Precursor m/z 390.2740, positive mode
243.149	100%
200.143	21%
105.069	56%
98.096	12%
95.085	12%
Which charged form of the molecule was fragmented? [M+H]+. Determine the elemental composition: C22H35N3O3. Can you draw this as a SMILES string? CC1CC(CNC(=O)NCC2CCN(CC(O)c3ccccc3)CC2)CCO1. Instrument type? Orbitrap ID-X. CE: NCE 60.
